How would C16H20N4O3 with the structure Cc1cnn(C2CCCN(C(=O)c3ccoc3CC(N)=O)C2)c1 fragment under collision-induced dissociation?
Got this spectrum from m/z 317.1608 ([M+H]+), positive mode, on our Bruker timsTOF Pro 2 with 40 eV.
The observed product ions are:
strong (>30%): 84.0812 124.0396 135.0080
medium (5-30%): 95.0131 96.0449 109.0291 121.0288 162.0921 166.1342 189.0661 190.0833 218.0814
weak (<5%): 152.0350 161.0709
Collision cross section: 167.3
